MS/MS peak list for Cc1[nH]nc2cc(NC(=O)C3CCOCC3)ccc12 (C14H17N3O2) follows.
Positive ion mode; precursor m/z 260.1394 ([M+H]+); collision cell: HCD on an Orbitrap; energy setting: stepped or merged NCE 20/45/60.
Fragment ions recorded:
(43.0177, 5) = C2H3O+;
(55.0540, 4) = C4H7+;
(57.0697, 6) = C4H9+;
(67.0540, 12) = C5H7+;
(80.0492, 12) = C5H6N+;
(85.0645, 6) = C5H9O+;
(107.0601, 19);
(108.0441, 3) = C6H6NO+;
(121.0758, 6);
(131.0601, 6) = C8H7N2+;
(132.0679, 2) = C8H8N2+;
(133.0632, 6) = C7H7N3+;
(146.0711, 4) = C8H8N3+;
(148.0866, 84) = C8H10N3+;
(149.0707, 10);
(260.1395, 100) = C14H18N3O2+
